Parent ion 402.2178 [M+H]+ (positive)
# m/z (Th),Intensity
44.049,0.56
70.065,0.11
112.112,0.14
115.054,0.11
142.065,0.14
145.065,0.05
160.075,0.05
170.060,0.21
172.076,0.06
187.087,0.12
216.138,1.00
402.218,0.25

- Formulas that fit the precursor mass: C25H27N3O2 (+0.5 ppm), C18H27N9S (-1.2 ppm), C15H36N3O5PS (-2.0 ppm), C22H28FN3O3 (-2.4 ppm); 40 CHNOPSFCl formulas within 5 ppm
- What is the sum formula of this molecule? C25H27N3O2
- Which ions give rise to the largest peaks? 216.138 C14H18NO+, 170.060 C11H8NO+, 44.049 C2H6N+
- SMILES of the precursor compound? Cc1nc2ccccc2cc1C(=O)NC1CC2(CCN(C)CC2)Oc2ccccc21
- Instrument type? Orbitrap ID-X, MSn scans merged into one pseudo-MS2
- Collision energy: NCE 20/30/40/60 merged
